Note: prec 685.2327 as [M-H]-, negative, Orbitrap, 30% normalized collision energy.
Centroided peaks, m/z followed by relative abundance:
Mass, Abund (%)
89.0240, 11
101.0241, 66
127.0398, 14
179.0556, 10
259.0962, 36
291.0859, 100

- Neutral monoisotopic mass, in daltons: 686.2422
- State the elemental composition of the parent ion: C31H41O17-
- Major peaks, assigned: 291.0859 C15H15O6-; 259.0962 C15H15O4-; 101.0241 C4H5O3-
- Which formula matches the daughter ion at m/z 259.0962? C15H15O4-
- Which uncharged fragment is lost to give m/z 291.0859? C16H26O11
- Give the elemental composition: C31H42O17
- RDB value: 11
- What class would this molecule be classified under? Prenol lipids / Terpene glycosides
- Natural-product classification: Terpenoids; Monoterpenoids
- Which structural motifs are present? ester; phenol; alcohol; methoxy; glycoside; benzene ring
- Identify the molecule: Excelside b
- Predicted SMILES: CC=C1C(OC2OC(COC3OC(CO)C(O)C(O)C3O)C(O)C(O)C2O)OC=C(C(=O)OC)C1CC(=O)OCCc1ccc(O)cc1
